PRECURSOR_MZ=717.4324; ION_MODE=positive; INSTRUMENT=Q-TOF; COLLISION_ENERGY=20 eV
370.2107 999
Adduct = [2M+Na]+
Neutral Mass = 347.2209
Formula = C19H29N3O3
